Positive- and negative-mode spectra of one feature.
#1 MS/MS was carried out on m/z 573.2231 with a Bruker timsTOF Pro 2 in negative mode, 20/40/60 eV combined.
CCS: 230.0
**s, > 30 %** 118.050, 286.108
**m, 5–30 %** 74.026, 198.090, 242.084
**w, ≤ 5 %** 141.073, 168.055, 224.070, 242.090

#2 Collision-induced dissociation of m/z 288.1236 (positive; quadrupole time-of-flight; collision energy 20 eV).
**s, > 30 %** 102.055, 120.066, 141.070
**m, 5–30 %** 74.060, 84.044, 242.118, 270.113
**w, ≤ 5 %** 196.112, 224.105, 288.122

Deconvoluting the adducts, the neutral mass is 287.1152 from 573.2231 as [2M-H]-; 287.1163 from 288.1236 as [M+H]+.
Question: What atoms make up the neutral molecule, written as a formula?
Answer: C16H17NO4
Question: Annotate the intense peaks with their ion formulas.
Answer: from the [M+H]+ precursor, 270.113 C16H16NO3+, 141.070 C11H9+, 120.066 C4H10NO3+, 102.055 C4H8NO2+, 74.060 C3H8NO+
Question: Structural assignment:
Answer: CC(O)C(NC(=O)Cc1cccc2ccccc12)C(=O)O
